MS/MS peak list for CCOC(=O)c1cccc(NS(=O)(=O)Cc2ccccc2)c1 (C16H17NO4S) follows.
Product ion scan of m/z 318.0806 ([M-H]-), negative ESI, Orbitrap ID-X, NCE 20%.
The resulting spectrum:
high, >30%: 318.0808 [C16H16NO4S-]
mid, 5-30%: 227.0261 [C9H9NO4S-] 163.0641 [C9H9NO2-] 79.9574 [O3S-]
